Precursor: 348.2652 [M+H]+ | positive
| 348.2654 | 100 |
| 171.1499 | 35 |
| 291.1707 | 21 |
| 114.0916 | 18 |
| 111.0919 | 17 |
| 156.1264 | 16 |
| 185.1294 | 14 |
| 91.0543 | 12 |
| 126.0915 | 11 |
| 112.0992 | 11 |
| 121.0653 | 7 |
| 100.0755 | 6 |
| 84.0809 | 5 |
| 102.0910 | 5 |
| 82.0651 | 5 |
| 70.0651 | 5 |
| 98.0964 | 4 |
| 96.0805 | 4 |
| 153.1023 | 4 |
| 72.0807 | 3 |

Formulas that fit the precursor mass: C13H33N9S (-0.1 ppm), C20H33N3O2 (+1.9 ppm), C18H38NO3P (-2.9 ppm), C17H37N3O2S (-7.8 ppm), C16H29N9 (+9.6 ppm); 12 CHNOPSFCl formulas within 10 ppm
State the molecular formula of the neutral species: C20H33N3O2
Which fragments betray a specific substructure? 91.0543 = benzyl/tropylium
Present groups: amide; alcohol; tertiary amine; benzene ring; piperazine
Predicted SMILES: CCC(CNC(=O)CN1CCN(CC(C)O)C(C)C1)c1ccccc1
Instrument: Bruker timsTOF Pro 2
CE: stepped 20/40/60 eV
CCS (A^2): 185.7
